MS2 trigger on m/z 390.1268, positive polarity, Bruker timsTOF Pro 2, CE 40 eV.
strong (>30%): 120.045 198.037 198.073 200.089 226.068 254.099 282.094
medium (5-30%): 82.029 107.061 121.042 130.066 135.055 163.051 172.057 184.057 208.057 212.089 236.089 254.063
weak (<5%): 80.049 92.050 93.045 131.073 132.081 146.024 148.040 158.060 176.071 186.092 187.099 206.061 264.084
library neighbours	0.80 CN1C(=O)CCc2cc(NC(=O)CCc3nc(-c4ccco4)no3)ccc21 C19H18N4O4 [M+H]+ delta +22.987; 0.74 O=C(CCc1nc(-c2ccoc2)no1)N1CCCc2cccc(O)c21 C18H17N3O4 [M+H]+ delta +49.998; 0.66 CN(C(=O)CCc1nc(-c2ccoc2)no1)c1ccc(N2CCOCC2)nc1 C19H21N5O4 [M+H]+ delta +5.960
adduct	[M+H]+
candidate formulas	C19H17F2N3O4 (+2.1 ppm), C13H19N5O9 (+3.2 ppm), C10H20F5N3O7 (-6.7 ppm), C12H22F3N5O2S2 (+7.3 ppm); 129 CHNOPSFCl formulas within 10 ppm
formula	C19H17F2N3O4
fragments	254.099 C13H14F2NO2+; 226.068 C11H10F2NO2+; 212.089 C11H12F2NO+; 200.089 C10H12F2NO+; 198.073 C10H10F2NO+; 198.037 C9H6F2NO2+; 184.057 C9H8F2NO+; 135.055 C7H7N2O+
groups	amide; benzene ring; furan
name	1-[6-(difluoromethoxy)-1,2,3,4-tetrahydroquinolin-1-yl]-3-[3-(furan-2-yl)-1,2,4-oxadiazol-5-yl]propan-1-one
smiles	O=C(CCc1nc(-c2ccco2)no1)N1CCCc2cc(OC(F)F)ccc21
